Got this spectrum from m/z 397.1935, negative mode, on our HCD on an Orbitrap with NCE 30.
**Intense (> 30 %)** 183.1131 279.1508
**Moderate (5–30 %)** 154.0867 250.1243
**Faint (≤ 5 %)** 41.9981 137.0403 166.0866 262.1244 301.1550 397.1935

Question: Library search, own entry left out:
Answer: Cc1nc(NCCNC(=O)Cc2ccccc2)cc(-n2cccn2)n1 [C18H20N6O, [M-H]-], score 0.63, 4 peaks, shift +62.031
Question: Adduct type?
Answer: [M-H]-
Question: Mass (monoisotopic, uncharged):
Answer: 398.2006
Question: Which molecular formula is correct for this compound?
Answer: C23H27FN2O3
Question: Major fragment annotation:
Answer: 250.1243 C14H17FNO2-, 183.1131 C9H15N2O2-, 154.0867 C8H12NO2-
Question: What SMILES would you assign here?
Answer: CC(O)(CNC(=O)C1CCCN(C(=O)Cc2ccccc2)C1)c1ccc(F)cc1
